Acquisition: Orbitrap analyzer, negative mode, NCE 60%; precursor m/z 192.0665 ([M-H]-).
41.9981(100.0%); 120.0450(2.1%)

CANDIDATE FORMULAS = C8H13F2NS (+0.5 ppm), C10H11NO3 (-0.6 ppm), C5H12ClN5O (+3.8 ppm)
FORMULA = C10H11NO3
FRAGMENTS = 41.9981 CNO-
DIAGNOSTIC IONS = 41.9981 = cyanate
NAME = Betamipron
SMILES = O=C(O)CCNC(=O)c1ccccc1
